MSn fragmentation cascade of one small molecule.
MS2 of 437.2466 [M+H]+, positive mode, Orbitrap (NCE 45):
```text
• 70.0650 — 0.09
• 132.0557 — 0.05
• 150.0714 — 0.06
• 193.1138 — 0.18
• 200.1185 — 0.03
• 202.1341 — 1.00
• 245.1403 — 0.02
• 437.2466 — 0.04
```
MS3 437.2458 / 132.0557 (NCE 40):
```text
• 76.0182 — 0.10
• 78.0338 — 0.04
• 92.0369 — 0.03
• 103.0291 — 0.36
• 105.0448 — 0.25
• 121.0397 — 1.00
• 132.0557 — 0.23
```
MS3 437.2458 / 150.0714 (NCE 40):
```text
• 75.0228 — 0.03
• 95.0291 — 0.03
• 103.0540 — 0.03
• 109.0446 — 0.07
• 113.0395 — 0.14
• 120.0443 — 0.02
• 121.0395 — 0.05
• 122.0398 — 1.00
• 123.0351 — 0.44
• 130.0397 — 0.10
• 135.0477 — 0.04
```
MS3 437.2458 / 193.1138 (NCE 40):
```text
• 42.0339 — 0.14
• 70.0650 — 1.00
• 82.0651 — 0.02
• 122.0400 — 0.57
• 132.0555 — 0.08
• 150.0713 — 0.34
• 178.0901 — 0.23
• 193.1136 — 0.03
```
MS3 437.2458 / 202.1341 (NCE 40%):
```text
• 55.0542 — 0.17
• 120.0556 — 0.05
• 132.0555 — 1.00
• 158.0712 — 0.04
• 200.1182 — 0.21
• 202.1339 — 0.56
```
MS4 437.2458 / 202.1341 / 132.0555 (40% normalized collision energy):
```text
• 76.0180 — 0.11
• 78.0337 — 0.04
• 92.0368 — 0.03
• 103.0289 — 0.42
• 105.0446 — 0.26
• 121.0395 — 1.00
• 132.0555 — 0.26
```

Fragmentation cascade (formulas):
C24H30FN6O+, minus C17H24FN3O gives C7H6N3+
C24H30FN6O+, minus C15H21N5O gives C9H9FN+
C24H30FN6O+, minus C13H16N4O gives C11H14FN2+
Which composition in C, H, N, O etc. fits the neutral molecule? C24H29FN6O. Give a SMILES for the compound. c1cc(-c2noc(CN3CCN(c4ccccc4F)CC3)n2)cnc1N1CCC(C)CC1.
